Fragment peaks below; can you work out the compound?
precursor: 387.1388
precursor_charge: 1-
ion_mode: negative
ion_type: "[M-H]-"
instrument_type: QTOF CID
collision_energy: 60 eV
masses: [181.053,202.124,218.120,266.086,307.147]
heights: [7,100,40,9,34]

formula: C20H24N2O4S
smiles: COc1ccccc1NS(=O)(=O)c1ccc(C(=O)N2CCCCCC2)cc1
name: 4-(azepane-1-carbonyl)-N-(2-methoxyphenyl)benzene-1-sulfonamide
